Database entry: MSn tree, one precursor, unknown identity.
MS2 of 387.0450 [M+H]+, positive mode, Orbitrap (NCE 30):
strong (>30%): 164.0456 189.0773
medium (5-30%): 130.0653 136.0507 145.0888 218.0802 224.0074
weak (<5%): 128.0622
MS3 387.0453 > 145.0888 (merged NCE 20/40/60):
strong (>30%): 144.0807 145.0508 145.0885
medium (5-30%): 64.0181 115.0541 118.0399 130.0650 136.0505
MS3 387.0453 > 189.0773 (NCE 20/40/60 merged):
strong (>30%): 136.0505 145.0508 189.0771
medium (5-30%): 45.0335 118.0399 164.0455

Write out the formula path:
C17H16BrN4O2+ -(C7H5BrN3O2)-> C10H11N+
C17H16BrN4O2+ -(C8H7BrO)-> C9H9N4O+
Formula	C17H15BrN4O2
Smiles	O=C(c1ccc2[nH]cnc2n1)N1CCOC(c2ccc(Br)cc2)C1
Name	2-(4-bromophenyl)-4-{3H-imidazo[4,5-b]pyridine-5-carbonyl}morpholine
